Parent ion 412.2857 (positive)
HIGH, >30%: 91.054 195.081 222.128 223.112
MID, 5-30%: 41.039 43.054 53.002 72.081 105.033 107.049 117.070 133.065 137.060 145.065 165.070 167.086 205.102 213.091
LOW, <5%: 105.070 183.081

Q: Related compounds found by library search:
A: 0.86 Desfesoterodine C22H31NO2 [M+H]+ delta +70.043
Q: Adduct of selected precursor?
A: [M+H]+
Q: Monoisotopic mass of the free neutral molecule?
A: 411.2773
Q: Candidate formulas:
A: C18H39ClFN5O2 (+1.9 ppm), C26H37NO3 (+2.6 ppm), C20H39F2NO5 (-2.9 ppm), C24H39F2NS (+3.2 ppm); 17 CHNOPSFCl formulas within 5 ppm
Q: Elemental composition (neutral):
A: C26H37NO3
Q: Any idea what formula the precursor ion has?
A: C26H38NO3+
Q: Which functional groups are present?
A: ester, alcohol, tertiary amine, benzene ring
Q: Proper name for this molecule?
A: Fesoterodine
Q: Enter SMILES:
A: CC(C)C(=O)Oc1ccc(CO)cc1C(CCN(C(C)C)C(C)C)c1ccccc1
Q: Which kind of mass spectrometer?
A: Orbitrap ID-X
Q: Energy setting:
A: 60% (normalized)
